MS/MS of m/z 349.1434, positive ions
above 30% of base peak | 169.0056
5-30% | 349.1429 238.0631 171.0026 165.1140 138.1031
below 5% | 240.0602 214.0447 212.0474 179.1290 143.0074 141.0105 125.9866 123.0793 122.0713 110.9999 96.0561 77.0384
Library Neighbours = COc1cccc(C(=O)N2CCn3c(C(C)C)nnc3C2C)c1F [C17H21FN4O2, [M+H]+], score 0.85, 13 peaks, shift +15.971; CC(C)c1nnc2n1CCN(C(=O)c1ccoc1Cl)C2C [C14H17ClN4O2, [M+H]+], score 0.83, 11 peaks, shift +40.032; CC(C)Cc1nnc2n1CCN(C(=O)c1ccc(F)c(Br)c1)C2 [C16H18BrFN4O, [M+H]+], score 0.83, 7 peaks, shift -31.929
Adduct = [M+H]+
Formula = C17H21ClN4O2
Fragments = 169.0056 C8H6ClO2+; 165.1140 C8H13N4+; 138.1031 C7H12N3+
Groups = amide, methoxy, benzene ring, aryl chloride
Smiles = COc1ccc(C(=O)N2CCn3c(C(C)C)nnc3C2C)cc1Cl
Instrument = Bruker timsTOF Pro 2
Collision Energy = 40 eV
Ccs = 187.7
